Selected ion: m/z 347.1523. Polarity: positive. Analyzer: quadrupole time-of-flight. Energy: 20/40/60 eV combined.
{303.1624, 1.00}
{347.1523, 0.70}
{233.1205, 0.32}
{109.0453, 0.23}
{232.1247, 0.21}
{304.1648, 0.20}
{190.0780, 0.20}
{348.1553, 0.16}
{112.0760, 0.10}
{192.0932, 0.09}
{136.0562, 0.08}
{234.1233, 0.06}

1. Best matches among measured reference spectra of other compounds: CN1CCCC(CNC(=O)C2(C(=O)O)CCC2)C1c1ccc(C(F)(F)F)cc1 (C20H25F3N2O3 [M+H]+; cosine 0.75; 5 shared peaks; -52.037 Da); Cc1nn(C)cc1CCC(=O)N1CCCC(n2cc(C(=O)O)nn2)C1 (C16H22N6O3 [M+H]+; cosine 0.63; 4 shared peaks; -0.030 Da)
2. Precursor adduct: [M+H]+
3. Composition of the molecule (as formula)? C17H19FN4O3
4. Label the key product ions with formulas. 303.1624 C16H20FN4O+; 233.1205 C12H14FN4+; 190.0780 C10H9FN3+; 112.0760 C6H10NO+; 109.0453 C7H6F+
5. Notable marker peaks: 109.0453 = fluorobenzyl
6. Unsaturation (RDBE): 10
7. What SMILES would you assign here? CC(C)(C(=O)O)C(=O)N1CCn2c(Cc3ccccc3F)nnc2C1
